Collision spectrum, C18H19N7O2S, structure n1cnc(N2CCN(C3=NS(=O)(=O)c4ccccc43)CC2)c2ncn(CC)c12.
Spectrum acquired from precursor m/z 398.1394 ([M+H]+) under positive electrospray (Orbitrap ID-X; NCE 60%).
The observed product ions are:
62.9898 | 0.074
90.0006 | 0.252
130.0397 | 0.088
135.0663 | 0.076
162.0772 | 0.498
184.0062 | 0.073
188.0930 | 0.189
190.1086 | 1.000
209.0379 | 0.938
216.1244 | 0.490
217.1197 | 0.071
235.0536 | 0.118
